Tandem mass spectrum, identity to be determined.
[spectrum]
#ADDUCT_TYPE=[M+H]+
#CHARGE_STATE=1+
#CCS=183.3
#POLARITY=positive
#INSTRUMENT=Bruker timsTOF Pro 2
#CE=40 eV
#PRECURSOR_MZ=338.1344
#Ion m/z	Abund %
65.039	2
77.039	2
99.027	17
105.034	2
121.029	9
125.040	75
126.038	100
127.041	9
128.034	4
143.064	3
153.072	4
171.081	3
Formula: C16H20FN3O2S
Smiles: CCOc1ccc(CNC(=O)NCc2ncc(CC)s2)cc1F
